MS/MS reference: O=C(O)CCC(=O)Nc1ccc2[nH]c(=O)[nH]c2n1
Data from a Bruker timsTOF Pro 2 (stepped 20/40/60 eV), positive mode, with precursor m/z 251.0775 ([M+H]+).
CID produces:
above 30% of base peak | 233.0679 [C10H9N4O3+], 151.0623 [C6H7N4O+], 134.0357 [C6H4N3O+], 205.0730 [C9H9N4O2+], 187.0625 [C9H7N4O+]
5-30% | 79.0300, 106.0405 [C5H4N3+], 123.0672 [C5H7N4+], 107.0247, 152.0531, 251.0786 [C10H11N4O4+], 101.0242 [C4H5O3+]
